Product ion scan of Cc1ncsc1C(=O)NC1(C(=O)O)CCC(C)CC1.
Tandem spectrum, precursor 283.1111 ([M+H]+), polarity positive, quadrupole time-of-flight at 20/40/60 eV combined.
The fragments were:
tall, 30-100%: 100.0226 [C4H6NS+]; 237.1067 [C12H17N2OS+]; 283.1118 [C13H19N2O3S+] | medium, 5-30%: 112.1132 [C7H14N+]; 126.0015 [C5H4NOS+]; 143.0283 [C5H7N2OS+] | short, 0-5%: 73.0122; 95.0865 [C7H11+]; 98.0069 [C4H4NS+]
